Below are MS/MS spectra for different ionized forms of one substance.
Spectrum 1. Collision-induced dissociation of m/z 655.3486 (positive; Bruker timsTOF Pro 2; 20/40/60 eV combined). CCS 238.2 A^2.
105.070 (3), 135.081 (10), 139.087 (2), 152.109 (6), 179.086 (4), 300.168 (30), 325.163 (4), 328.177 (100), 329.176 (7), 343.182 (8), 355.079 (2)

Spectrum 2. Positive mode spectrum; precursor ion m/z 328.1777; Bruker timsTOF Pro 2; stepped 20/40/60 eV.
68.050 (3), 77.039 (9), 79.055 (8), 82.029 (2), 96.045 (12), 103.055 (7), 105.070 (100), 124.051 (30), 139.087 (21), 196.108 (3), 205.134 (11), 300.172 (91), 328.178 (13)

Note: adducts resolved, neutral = 327.1707 from 655.3486 as [2M+H]+; 327.1704 from 328.1777 as [M+H]+.
- Candidate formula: C17H21N5O2
- Note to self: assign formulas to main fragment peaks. from the [2M+H]+ precursor, 328.177 C17H22N5O2+
- What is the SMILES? c1(C)ccc(CN2CCC(NC(=O)Cc3cnnn3C)C2=O)cc1
